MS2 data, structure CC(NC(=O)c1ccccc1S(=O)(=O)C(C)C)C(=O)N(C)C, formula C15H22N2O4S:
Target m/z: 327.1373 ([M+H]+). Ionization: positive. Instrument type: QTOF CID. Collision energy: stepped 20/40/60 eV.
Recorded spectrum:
above 30% of base peak: m/z 168.996 [C7H5O3S+]	211.043 [C10H11O3S+]
5-30%: m/z 104.026 [C7H4O+]	254.085 [C12H16NO3S+]	282.080 [C13H16NO4S+]
below 5%: m/z 97.011 [C5H5S+]	113.006 [C5H5OS+]	151.993 [C7H4O2S+]
